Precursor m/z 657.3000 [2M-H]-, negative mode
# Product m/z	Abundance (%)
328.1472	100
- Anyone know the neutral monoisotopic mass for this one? 329.1540
- Formula: C18H20FN3O2
- Rings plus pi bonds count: 10
- Instrument: Bruker timsTOF Pro 2
- Which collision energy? 40 eV
- CCS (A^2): 265.7
